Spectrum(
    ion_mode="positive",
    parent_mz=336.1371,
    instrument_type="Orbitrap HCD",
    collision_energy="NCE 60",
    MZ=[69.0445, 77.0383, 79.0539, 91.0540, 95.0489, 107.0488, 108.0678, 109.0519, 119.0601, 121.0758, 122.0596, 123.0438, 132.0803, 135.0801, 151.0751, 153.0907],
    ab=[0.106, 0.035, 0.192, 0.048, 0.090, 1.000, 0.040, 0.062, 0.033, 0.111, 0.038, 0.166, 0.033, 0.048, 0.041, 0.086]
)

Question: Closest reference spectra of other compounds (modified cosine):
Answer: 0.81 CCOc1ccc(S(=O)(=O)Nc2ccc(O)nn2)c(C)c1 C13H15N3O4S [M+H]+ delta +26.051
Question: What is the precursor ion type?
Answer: [M+H]+
Question: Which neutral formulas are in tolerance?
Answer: C10H22N7O2PS (+1.5 ppm), C9H15F6N7 (+1.5 ppm), C16H21N3O3S (-1.6 ppm); 30 CHNOPSFCl formulas within 5 ppm
Question: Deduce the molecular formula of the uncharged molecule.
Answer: C16H21N3O3S
Question: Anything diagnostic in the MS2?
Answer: 77.0383 = phenyl
Question: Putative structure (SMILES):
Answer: CCOc1ccc(S(=O)(=O)N2CCCC2c2ncc[nH]2)c(C)c1
